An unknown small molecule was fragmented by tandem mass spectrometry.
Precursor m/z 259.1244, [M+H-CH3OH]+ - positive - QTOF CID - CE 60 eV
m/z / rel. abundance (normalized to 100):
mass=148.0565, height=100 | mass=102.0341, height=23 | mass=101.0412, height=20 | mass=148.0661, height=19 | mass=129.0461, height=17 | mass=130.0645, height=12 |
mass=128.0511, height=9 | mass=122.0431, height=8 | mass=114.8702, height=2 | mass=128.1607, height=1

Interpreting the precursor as [M+H-CH3OH]+ gives M = 259.1244 + 31.0189, i.e. 290.1433 Da.
Got 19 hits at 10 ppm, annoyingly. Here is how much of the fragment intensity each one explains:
C7H21F2N6O2P +0.6 ppm, 86%
C16H19FN2O2 +1.0 ppm, 86%
C13H20F2N2O3 -3.0 ppm, 82%
C9H16F2N8O +6.3 ppm, 78%
Fragment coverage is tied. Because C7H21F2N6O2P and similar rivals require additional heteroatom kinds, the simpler C16H19FN2O2 is chosen (+1.0 ppm; RDBE 8).
Fragment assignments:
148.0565 C9H7FN+, loss of C6H9NO
130.0645 C9H8N+, loss of C6H8FNO; indolylmethyl (quinolinium)
Structural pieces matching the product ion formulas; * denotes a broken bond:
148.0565 *Cc1c[nH]c2cc(F)ccc12
130.0645 *Cc1c[nH]c2cc(*)ccc12
Structure: COCC1CCC1NC(=O)Cc1c[nH]c2cc(F)ccc12 (C16H19FN2O2).
